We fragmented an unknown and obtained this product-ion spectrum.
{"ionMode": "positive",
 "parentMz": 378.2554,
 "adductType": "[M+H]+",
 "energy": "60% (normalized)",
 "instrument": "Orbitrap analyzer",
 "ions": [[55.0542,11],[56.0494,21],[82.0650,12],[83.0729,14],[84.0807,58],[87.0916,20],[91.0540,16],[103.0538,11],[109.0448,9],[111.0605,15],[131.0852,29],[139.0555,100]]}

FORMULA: C21H32FN3O2
SMILES: CC(Oc1cccc(F)c1)C(=O)N1CCC(N2CCN(C(C)C)CC2)CC1
